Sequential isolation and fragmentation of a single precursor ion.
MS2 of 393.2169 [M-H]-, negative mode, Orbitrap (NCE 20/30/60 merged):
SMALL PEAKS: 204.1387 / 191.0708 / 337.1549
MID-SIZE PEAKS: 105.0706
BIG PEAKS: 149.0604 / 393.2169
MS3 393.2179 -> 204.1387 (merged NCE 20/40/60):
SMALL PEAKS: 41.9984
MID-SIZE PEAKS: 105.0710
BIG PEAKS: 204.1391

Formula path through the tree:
C24H29N2O3- -(C11H11NO2)-> C13H18NO-
Q: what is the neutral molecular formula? C24H30N2O3. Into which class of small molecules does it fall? Benzopyrans / 1-benzopyrans. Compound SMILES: Cc1cc(C)cc(C(=O)N(NC(=O)c2ccc3c(c2C)CCCO3)C(C)(C)C)c1. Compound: chromafenozide.
